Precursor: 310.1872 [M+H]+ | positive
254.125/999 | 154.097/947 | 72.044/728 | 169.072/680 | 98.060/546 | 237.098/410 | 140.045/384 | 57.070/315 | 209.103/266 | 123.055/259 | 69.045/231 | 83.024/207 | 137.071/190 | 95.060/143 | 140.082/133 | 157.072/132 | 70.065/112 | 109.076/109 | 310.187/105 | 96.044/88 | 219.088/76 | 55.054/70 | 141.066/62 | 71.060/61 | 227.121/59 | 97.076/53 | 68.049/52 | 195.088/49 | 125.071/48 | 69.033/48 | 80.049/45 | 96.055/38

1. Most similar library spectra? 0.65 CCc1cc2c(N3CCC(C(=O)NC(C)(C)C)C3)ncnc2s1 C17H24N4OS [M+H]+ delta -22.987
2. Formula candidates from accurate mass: C12H25F2N5S (+0.2 ppm), C14H23N5O3 (-0.5 ppm), C14H31NO2S2 (+1.0 ppm), C9H24ClN9O (+2.2 ppm), C11H24FN5O4 (-4.2 ppm); 6 CHNOPSFCl formulas within 5 ppm
3. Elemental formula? C14H23N5O3
4. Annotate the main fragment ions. 254.125 C10H16N5O3+; 237.098 C10H13N4O3+; 169.072 C6H9N4O2+; 98.060 C5H8NO+; 72.044 C3H6NO+
5. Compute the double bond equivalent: 6
6. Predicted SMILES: COc1nc(OC)nc(N2CCC(C(=O)NC(C)(C)C)C2)n1
7. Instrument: Orbitrap ID-X
8. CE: NCE 60
